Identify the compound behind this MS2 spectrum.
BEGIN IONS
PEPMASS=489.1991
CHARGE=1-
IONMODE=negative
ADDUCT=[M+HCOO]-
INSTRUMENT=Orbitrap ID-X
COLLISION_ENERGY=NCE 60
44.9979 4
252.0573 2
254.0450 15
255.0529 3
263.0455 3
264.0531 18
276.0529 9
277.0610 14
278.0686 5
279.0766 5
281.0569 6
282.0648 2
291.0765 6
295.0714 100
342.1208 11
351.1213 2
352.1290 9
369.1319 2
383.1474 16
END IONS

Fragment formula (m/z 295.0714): C16H11N2O4-. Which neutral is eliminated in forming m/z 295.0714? C7H18N2O4. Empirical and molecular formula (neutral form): C22H28N4O6. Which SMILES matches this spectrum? O=C1c2c(O)ccc(O)c2C(=O)c2c(NCCNCCO)ccc(NCCNCCO)c21. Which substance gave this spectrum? mitoxantrone.
